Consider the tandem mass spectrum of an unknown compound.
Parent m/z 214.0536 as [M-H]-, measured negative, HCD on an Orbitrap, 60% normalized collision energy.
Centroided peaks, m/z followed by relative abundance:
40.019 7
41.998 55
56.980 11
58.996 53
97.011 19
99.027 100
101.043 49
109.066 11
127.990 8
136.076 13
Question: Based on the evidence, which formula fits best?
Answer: C9H13NO3S
Question: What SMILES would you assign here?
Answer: O=C(O)C1CSC2(CCCC2)C(=O)N1
Question: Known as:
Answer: (8S)-10-OXO-6-THIA-9-AZASPIRO[4.5]DECANE-8-CARBOXYLIC ACID
